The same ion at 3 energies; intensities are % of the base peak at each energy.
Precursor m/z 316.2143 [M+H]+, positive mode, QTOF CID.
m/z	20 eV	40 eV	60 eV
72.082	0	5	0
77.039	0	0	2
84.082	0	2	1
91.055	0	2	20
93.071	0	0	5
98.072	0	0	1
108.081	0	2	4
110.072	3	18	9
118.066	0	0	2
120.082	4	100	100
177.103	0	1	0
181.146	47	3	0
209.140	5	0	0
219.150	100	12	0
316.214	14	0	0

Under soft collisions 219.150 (C13H19N2O+) leads; under hard collisions 120.082 (C8H10N+) leads.
fragments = 219.150 C13H19N2O+; 181.146 C9H17N4+; 120.082 C8H10N+; 110.072 C5H8N3+; 91.055 C7H7+
formula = C17H25N5O
smiles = CCCN(CC(=O)Nc1ccccc1C)Cc1nnc(C)n1C
